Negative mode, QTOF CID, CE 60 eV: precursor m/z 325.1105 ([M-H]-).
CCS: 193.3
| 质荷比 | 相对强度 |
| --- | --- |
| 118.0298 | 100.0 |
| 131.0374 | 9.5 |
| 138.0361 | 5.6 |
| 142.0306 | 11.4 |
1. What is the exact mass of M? 326.1179
2. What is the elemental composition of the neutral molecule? C17H15FN4O2
3. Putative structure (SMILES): COc1ccc(-c2nc(CNC(=O)c3cccc(F)c3)n[nH]2)cc1
